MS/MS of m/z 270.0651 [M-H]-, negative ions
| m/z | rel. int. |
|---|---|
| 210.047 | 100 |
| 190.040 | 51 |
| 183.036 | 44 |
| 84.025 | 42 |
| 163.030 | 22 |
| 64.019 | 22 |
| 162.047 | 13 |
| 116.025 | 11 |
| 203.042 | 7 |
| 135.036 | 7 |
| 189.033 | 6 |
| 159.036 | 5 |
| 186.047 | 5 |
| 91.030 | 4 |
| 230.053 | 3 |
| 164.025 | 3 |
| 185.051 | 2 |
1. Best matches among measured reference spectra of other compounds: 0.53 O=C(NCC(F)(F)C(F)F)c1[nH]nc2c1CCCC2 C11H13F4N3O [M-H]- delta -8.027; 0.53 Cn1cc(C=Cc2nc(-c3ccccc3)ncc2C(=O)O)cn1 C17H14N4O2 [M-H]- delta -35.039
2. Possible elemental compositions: C6H15Cl2N7O (+3.2 ppm), C12H9F4N3 (-3.3 ppm), C7H15FN3O5P (-3.5 ppm), C8H15ClFN3O4 (-4.2 ppm), C7H15F2N5S2 (-4.9 ppm); 13 CHNOPSFCl formulas within 5 ppm
3. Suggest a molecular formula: C12H9F4N3
4. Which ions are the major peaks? 210.047 C12H5FN3-; 183.036 C11H4FN2-; 163.030 C11H3N2-; 162.047 C8H5FN3-; 84.025 C4H3FN-
5. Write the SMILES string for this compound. Fc1ccc2ncnc(NC3CC3C(F)(F)F)c2c1
6. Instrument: Orbitrap ID-X
7. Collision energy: 60% (normalized)
